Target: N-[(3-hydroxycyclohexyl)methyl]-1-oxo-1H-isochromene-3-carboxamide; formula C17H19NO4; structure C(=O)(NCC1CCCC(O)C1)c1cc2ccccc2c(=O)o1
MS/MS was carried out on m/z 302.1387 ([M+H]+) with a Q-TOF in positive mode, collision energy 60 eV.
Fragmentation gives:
peak_list <- data.frame(mz = c(67.054, 89.039, 93.070, 95.086, 117.034, 145.029),
  intensity = c(96, 1000, 37, 106, 242, 233))
